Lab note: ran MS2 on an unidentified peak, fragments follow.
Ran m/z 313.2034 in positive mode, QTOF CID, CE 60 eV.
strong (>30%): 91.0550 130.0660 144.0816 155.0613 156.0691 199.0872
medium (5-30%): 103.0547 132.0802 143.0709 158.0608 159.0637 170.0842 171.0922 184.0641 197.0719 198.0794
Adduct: [M+H]+
Formula: C18H24N4O
Smiles: Cc1ccccc1-n1ncc(C(=O)N(C)C2CCNCC2)c1C
